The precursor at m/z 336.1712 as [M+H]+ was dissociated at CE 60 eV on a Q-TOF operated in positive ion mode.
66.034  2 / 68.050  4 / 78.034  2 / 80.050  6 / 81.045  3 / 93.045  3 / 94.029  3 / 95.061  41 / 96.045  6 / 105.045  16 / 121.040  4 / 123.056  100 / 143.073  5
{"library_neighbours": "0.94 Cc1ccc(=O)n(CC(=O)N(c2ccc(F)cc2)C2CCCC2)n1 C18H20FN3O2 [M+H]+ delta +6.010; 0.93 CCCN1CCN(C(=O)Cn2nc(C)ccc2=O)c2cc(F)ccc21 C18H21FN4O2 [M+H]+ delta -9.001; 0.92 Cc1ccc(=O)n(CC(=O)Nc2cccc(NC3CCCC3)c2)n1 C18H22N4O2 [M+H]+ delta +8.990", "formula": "C20H21N3O2", "smiles": "CCCN(C(=O)Cn1nc(C)ccc1=O)c1cccc2ccccc12"}
